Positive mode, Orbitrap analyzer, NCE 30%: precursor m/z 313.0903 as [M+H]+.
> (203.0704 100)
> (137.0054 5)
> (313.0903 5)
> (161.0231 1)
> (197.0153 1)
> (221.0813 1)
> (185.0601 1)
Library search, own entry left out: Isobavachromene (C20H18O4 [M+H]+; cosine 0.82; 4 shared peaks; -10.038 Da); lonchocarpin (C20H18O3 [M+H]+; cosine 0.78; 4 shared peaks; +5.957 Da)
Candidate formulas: C18H14ClFN2 (+0.2 ppm), C9H16F4O7 (-0.6 ppm), C18H16O3S (+3.2 ppm), C15H15ClF2N2O (-3.4 ppm); 31 CHNOPSFCl formulas within 5 ppm
Candidate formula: C18H16O3S
Fragment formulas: 203.0704 C12H11O3+; 137.0054 C7H5OS+
Q: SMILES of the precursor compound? CC1(C)C=Cc2c(ccc(C(=O)C=Cc3cccs3)c2O)O1
Which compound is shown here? SYP-5
